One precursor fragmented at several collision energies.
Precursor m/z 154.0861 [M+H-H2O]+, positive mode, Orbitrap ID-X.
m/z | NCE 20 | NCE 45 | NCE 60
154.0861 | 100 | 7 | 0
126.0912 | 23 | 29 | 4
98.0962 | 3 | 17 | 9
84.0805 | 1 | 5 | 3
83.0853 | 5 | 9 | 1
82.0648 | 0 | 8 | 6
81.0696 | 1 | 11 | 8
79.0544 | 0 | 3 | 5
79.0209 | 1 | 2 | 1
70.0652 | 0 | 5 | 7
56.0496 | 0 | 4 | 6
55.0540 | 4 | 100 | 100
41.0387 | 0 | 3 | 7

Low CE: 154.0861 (C8H12NO2+) most intense. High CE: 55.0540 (C4H7+) most intense.
1. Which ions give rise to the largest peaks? 126.0912 C7H12NO+, 98.0962 C6H12N+, 81.0696 C6H9+, 55.0540 C4H7+
2. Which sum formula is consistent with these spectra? C8H13NO3
3. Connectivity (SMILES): O=C(O)CC1CCCCNC1=O
4. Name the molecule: 2-(2-oxoazepan-3-yl)acetic acid
